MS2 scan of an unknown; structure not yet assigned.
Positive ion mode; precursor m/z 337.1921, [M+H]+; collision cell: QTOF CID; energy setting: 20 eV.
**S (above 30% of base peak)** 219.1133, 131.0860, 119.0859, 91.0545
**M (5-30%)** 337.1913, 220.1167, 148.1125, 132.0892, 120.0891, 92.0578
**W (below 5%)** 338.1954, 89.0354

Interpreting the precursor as [M+H]+ gives M = 337.1921 - 1.0073, i.e. 336.1848 Da.
With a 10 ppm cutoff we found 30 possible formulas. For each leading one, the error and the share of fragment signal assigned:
C18H25FN2O3 -0.3 ppm, 89%
C21H24N2O2 +3.1 ppm, 89%
C18H28N2O2S -6.9 ppm, 91%
Coverage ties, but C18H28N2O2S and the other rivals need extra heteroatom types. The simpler C21H24N2O2 is right (+3.1 ppm; RDBE 11).
Going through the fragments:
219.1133 C12H15N2O2+, loss of C9H10
148.1125 C10H14N+, loss of C11H11NO2
131.0860 C10H11+, loss of C11H14N2O2
119.0859 C9H11+, loss of C12H14N2O2
91.0545 C7H7+, loss of C14H18N2O2; benzyl/tropylium
Fragment-to-structure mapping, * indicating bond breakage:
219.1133 *NC(=O)C(=O)N(Cc1ccccc1)C1CC1
148.1125 *N(Cc1ccccc1)C1CC1
119.0859 *C(CC)c1ccccc1
91.0545 *Cc1ccccc1
The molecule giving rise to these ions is CCC(NC(=O)C(=O)N(Cc1ccccc1)C1CC1)c1ccccc1 (C21H24N2O2).
